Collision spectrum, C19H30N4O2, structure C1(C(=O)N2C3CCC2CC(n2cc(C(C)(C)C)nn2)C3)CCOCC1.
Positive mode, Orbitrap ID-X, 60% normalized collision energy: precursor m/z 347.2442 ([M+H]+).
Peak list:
57.0696[27] | 67.0539[114] | 68.0491[88] | 85.0644[74] | 93.0695[53] | 110.0961[1000]
